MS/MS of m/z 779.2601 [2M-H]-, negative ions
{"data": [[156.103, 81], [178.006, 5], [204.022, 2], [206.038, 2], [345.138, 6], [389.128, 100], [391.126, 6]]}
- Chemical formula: C20H23ClN2O4
- Peak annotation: 389.128 C20H22ClN2O4-; 345.138 C19H22ClN2O2-; 178.006 C9H5ClNO-; 156.103 C8H14NO2-
- Canonical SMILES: O=C(O)CCC1CCCN(C(=O)CCc2ncc(-c3ccc(Cl)cc3)o2)C1
- Putative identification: 3-(1-{3-[5-(4-chlorophenyl)-1,3-oxazol-2-yl]propanoyl}piperidin-3-yl)propanoic acid
- Which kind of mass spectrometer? Bruker timsTOF Pro 2
- CE: 60 eV
- Collision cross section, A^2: 264.8
